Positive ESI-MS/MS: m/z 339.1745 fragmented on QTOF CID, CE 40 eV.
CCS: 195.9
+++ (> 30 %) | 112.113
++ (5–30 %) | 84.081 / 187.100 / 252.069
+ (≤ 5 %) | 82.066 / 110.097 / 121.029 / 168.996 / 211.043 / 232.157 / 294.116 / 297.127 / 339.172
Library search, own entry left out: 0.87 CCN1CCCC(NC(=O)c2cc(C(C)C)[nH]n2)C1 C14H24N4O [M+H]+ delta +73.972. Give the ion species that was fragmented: [M+H]+. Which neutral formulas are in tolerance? C25H22O (+0.5 ppm), C17H26N2O3S (+2.4 ppm), C14H22N6O4 (-9.0 ppm); 43 CHNOPSFCl formulas within 10 ppm. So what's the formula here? C17H26N2O3S. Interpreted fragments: 297.127 C14H21N2O3S+; 252.069 C12H14NO3S+; 232.157 C14H20N2O+; 211.043 C10H11O3S+; 187.100 C12H13NO+; 168.996 C7H5O3S+; 112.113 C7H14N+; 84.081 C5H10N+. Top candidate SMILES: CCN1CCCC(NC(=O)c2ccc(S(=O)(=O)C(C)C)cc2)C1.
